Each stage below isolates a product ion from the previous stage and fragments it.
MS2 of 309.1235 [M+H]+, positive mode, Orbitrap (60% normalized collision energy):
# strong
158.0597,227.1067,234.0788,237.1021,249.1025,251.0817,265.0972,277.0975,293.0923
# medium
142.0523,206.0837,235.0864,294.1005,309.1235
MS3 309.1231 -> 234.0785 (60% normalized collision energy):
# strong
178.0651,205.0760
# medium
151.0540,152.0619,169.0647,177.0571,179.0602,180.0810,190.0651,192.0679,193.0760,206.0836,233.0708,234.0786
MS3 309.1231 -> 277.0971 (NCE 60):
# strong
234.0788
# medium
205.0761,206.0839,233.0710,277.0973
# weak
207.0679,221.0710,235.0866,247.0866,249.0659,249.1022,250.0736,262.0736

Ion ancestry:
C18H17N2O3+ -(C3H7O2)-> C15H10N2O+
C18H17N2O3+ -(CH4O)-> C17H13N2O2+
1. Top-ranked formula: C18H16N2O3
2. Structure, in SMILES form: COc1ccc(-c2cncnc2-c2ccc(OC)cc2O)cc1
